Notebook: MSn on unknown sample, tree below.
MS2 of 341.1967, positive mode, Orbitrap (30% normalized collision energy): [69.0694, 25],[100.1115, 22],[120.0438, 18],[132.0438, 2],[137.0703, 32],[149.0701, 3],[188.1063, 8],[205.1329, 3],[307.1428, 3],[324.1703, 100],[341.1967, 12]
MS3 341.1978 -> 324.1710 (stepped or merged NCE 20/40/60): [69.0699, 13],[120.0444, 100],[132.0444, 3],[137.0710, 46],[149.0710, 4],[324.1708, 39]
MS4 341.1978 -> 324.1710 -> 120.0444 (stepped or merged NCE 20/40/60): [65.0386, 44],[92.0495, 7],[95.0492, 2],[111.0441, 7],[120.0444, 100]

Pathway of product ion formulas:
C19H25N4O2+ -(H3N)-> C19H22N3O2+ -(C12H16N2O)-> C7H6NO+
Which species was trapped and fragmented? [M+H]+. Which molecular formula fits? C19H24N4O2. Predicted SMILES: N=C(N)c1ccc(OCCCCCOc2ccc(C(=N)N)cc2)cc1. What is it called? pentamidine.
